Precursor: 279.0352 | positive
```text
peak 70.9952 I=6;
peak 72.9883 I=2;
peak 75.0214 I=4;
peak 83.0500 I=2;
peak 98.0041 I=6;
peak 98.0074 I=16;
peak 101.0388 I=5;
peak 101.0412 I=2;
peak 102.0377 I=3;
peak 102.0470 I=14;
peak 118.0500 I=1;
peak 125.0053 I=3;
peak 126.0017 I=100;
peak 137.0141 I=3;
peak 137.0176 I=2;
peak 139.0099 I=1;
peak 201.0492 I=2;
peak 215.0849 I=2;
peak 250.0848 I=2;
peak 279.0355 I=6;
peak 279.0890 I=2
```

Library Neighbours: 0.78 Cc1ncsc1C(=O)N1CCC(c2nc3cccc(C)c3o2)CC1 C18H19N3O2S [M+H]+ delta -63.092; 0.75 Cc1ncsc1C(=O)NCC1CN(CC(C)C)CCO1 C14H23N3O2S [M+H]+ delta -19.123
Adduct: [M+H-CH3OH]+
Formula: C14H15ClN2O2S
Smiles: COCC(NC(=O)c1scnc1C)c1ccc(Cl)cc1
Instrument: Bruker timsTOF Pro 2
Collision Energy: stepped 20/40/60 eV
Ccs: 162.5
